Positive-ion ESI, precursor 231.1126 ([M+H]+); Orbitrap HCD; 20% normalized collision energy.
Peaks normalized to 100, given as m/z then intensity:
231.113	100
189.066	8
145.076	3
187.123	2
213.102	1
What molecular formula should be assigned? C13H14N2O2. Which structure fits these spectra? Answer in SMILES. CC(C)c1nn(-c2ccccc2)cc1C(=O)O.
